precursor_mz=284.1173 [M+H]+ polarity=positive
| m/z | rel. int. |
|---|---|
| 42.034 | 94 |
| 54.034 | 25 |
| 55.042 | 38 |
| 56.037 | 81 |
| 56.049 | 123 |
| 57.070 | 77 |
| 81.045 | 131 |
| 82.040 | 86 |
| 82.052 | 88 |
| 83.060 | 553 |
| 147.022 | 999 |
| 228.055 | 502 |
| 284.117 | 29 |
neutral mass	283.1103
formula	C11H17N5O2S
precursor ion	C11H18N5O2S+
diagnostic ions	57.070 = butyl cation
smiles	Cn1nccc1S(=O)(=O)Nc1cnn(C(C)(C)C)c1
instrument	Orbitrap ID-X, MSn scans merged into one pseudo-MS2
collision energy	stepped or merged NCE 15/20/40/60
